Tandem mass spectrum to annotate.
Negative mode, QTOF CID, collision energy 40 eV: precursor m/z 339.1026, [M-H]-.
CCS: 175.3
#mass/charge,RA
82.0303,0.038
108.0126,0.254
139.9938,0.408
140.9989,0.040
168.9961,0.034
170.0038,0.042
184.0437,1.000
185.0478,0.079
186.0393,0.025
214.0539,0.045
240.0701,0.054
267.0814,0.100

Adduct [M-H]- -> M = 339.1026 + 1.0073 = 340.1099 Da
82 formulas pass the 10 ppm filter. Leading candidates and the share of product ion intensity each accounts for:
C14H18FN4O3P -0.5 ppm, 99%
C15H18ClFN4O2 -1.0 ppm, 97%
C15H20N2O5S +1.7 ppm, 100%
C8H18ClFN10S -3.1 ppm, 100%
C10H21ClN6O3S +4.2 ppm, 100%
Parsimony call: C15H20N2O5S (+1.7 ppm, RDBE 7) beats C8H18ClFN10S, which covers the fragments equally but needs more heteroatom kinds.
Fragment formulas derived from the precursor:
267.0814 C12H15N2O3S-, loss of C3H4O2
240.0701 C11H14NO3S-, loss of C4H5NO2
214.0539 C9H12NO3S-, loss of C6H7NO2
184.0437 C8H10NO2S-, loss of C7H9NO3
170.0038 C7H6O3S-, loss of C8H13N2O2
168.9961 C7H5O3S-, loss of C8H14N2O2
139.9938 C6H4O2S-, loss of C9H15N2O3
108.0126 C2H6NO2S-, loss of C13H13NO3
82.0303 C4H4NO-, loss of C11H15NO4S
Record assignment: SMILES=CN(C)S(=O)(=O)c1ccc(C(=O)N(CCC(=O)O)C2CC2)cc1; formula=C15H20N2O5S
